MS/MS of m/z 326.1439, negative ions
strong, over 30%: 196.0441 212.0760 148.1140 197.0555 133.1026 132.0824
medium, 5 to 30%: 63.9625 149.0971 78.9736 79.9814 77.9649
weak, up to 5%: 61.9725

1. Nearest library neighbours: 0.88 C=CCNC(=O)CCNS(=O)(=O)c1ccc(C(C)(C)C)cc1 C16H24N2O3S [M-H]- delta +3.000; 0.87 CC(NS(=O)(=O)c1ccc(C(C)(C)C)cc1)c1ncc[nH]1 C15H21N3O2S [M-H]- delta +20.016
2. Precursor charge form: [M-H]-
3. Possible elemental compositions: C15H23FN3O2P (0.0 ppm), C16H25NO4S (+2.3 ppm), C15H28Cl2FNO (-6.2 ppm), C16H26ClN3S (-7.4 ppm); 35 CHNOPSFCl formulas within 10 ppm
4. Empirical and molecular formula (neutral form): C16H25NO4S
5. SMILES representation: c1cc(S(=O)(=O)NC(CC(C)C)C(=O)O)ccc1C(C)(C)C
6. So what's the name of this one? 2-(4-tert-butylbenzenesulfonamido)-4-methylpentanoic acid
7. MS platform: Bruker timsTOF Pro 2
8. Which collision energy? 60 eV
9. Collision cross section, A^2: 184.2
